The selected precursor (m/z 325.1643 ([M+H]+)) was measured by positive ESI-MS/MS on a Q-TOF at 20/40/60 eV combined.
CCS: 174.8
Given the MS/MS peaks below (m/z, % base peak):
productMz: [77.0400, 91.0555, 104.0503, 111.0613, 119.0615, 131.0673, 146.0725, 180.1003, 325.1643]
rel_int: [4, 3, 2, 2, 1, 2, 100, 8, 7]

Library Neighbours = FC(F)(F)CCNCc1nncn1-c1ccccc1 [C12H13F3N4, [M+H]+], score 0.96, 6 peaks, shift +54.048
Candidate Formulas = C15H26F2O3S (-0.1 ppm), C13H21ClN8 (-2.3 ppm), C16H19F3N4 (+2.6 ppm), C11H22F2N6OS (+8.1 ppm); 31 CHNOPSFCl formulas within 10 ppm
Formula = C16H19F3N4
Fragments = 180.1003 C8H13F3N+; 146.0725 C8H8N3+; 77.0400 C6H5+
Diagnostic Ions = 77.0400 = phenyl
Smiles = c1nnc(CNC2CCCC(C(F)(F)F)C2)n1-c1ccccc1
